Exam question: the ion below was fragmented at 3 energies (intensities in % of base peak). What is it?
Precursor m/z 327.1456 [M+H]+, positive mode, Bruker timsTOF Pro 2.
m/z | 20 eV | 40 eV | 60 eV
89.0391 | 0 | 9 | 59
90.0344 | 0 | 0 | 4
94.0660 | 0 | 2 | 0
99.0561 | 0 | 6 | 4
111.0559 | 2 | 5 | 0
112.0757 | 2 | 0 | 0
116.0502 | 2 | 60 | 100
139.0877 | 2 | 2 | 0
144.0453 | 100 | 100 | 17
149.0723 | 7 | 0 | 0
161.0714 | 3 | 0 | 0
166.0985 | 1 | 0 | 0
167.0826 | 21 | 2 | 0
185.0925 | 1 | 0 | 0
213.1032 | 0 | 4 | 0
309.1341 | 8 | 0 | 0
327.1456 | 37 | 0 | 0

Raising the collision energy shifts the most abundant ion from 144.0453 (C9H6NO+) to 116.0502 (C8H6N+).
1. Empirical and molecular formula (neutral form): C17H18N4O3
2. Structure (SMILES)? Cc1cc(C#N)ccc1C(=O)NC1COCC1Oc1cnn(C)c1
